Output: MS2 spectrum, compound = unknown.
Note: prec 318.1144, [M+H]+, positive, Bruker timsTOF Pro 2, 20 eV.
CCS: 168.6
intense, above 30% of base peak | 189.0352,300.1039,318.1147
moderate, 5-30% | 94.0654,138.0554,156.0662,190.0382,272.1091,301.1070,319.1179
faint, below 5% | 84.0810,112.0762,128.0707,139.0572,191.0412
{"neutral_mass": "317.1063", "fragments": "300.1039 C17H15FNO3+; 272.1091 C16H15FNO2+; 189.0352 C11H6FO2+; 138.0554 C7H8NO2+; 128.0707 C6H10NO2+; 112.0762 C6H10NO+; 94.0654 C6H8N+", "neutral_losses": "H2O (water) to 300.1039; CH2O2 (formic acid (or H2O + CO)) to 272.1091", "formula": "C17H16FNO4", "rdbe": "10", "smiles": "O=C(O)C1CCCN(C(=O)c2occc2-c2ccc(F)cc2)C1"}
